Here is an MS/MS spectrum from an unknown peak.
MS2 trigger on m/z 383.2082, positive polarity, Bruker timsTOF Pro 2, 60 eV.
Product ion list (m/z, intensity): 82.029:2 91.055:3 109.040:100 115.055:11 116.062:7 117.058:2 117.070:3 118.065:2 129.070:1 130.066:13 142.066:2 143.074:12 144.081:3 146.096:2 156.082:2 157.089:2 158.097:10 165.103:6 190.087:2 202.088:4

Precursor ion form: [M+H]+
What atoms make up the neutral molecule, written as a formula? C21H26N4O3
Predicted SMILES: Cc1c(C(=O)N2CCc3c(cccc3N3CCOC3=O)C2)cnn1CC(C)C
